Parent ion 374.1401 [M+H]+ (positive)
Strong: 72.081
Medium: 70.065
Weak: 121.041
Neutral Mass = 373.1321
Candidate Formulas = C16H25ClN3O3P (+1.7 ppm), C16H19N7O2S (+2.0 ppm), C11H25FN5O4PS (-5.5 ppm), C13H25FNO8P (+7.1 ppm); 93 CHNOPSFCl formulas within 10 ppm
Formula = C16H19N7O2S
Fragments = 72.081 C4H10N+, 70.065 C4H8N+
Rdbe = 11
Smiles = C(=O)(Nc1nc(-c2c[nH]c(C(N)=O)c2)cs1)c1ccn(CCN(C)C)n1
Instrument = Bruker timsTOF Pro 2
Collision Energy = 60 eV
Ccs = 198.6
